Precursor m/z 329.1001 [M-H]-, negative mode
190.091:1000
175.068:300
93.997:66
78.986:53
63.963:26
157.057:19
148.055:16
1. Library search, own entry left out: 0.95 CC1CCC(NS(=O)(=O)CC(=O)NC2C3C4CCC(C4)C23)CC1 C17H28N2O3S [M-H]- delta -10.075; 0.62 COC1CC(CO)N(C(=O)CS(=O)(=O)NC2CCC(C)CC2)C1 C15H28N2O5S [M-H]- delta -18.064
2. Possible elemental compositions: C14H22N2O3S2 (+0.6 ppm), C16H21Cl2FN2 (+2.4 ppm), C17H16ClFN4 (+7.9 ppm), C9H20FN4O6P (-9.3 ppm); 71 CHNOPSFCl formulas within 10 ppm
3. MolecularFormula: C14H22N2O3S2
4. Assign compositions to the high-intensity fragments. 190.091 C8H16NO2S-; 175.068 C7H13NO2S-; 93.997 CH4NO2S-; 78.986 CH3O2S-
5. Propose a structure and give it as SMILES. CC1CCC(NS(=O)(=O)CC(=O)NCc2cccs2)CC1
6. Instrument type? Bruker timsTOF Pro 2
7. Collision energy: 40 eV
8. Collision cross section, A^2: 182.0
